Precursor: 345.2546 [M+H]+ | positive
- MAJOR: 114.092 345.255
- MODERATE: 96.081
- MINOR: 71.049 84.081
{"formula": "C21H32N2O2", "smiles": "CC(C)(C)c1ccc(C2CCCN2C(=O)CN2CCC(CO)C2)cc1", "instrument": "Bruker timsTOF Pro 2", "collision_energy": "20/40/60 eV combined", "ccs": "192.1"}
